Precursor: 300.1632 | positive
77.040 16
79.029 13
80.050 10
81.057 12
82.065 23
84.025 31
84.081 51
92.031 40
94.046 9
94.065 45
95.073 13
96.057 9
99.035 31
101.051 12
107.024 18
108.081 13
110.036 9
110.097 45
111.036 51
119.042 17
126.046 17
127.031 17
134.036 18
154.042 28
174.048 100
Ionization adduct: [M+H]+
Empirical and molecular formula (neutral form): C13H19F2N5O
Calculated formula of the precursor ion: C13H20F2N5O+
Connectivity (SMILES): CN1CC=C(CNC(=O)Nc2cnn(CC(F)F)c2)CC1
Which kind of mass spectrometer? Bruker timsTOF Pro 2
Collision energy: 60 eV
CCS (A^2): 172.3
